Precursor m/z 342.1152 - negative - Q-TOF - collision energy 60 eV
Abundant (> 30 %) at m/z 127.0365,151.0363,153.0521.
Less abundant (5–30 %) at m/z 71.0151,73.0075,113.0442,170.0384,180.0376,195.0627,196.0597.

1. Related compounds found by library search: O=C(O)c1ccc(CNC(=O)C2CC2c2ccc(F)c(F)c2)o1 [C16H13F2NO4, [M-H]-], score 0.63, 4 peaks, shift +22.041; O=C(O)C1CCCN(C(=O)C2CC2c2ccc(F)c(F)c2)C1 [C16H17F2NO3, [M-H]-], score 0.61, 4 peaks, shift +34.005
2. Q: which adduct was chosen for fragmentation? [M+HCOO]-
3. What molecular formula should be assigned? C15H17F2NO3
4. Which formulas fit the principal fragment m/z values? 195.0627 C11H9F2O-; 153.0521 C9H7F2-; 151.0363 C9H5F2-; 127.0365 C7H5F2-; 71.0151 C3H3O2-
5. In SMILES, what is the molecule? O=C(NCC1(O)CCOC1)C1CC1c1ccc(F)c(F)c1
